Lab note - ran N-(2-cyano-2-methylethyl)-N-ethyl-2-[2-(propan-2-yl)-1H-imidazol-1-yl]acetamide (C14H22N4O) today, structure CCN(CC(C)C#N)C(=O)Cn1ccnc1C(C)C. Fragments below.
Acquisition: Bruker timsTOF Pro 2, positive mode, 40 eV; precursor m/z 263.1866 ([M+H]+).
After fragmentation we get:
- '68.050' '0.14' <C4H6N+>
- '71.073' '0.07' <C4H9N+>
- '81.045' '0.07' <C4H5N2+>
- '82.065' '0.20' <C5H8N+>
- '95.061' '0.11' <C5H7N2+>
- '96.069' '1.00' <C5H8N2+>
- '98.097' '0.05' <C6H12N+>
- '108.068' '0.04' <C6H8N2+>
- '109.076' '0.42' <C6H9N2+>
- '111.056' '0.10' <C5H7N2O+>
- '111.092' '0.32' <C6H11N2+>
- '123.092' '0.15' <C7H11N2+>
- '124.098' '0.12' <C7H12N2+>
- '125.108' '0.20' <C7H13N2+>
- '151.086' '0.16' <C8H11N2O+>
- '166.098' '0.20' <C8H12N3O+>
- '180.114' '0.06' <C9H14N3O+>
- '194.129' '0.03' <C10H16N3O+>
- '221.140' '0.05' <C11H17N4O+>
- '263.187' '0.20' <C14H23N4O+>
